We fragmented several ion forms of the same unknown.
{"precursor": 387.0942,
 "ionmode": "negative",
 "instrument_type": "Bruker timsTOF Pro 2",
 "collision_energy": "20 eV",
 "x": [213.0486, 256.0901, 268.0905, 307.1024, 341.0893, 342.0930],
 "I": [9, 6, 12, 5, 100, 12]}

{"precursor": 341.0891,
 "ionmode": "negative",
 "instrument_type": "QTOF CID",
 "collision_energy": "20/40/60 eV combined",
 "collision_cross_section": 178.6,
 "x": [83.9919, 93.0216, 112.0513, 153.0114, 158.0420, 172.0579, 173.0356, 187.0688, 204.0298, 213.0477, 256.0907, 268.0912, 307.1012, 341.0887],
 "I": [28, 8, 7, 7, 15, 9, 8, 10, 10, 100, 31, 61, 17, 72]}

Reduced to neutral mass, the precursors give 342.0960 from 387.0942 as [M+HCOO]-, 342.0964 from 341.0891 as [M-H]-.
Elemental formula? C14H16F2N4O2S. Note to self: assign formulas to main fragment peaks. from the [M+HCOO]- precursor, 341.0893 C14H15F2N4O2S-, 307.1024 C14H16FN4OS-, 256.0901 C11H12F2N3O2-, 213.0486 C9H7F2N2O2-. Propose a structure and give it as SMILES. CC(NC(=O)NCc1ccnc(OCC(F)F)c1)c1nccs1.
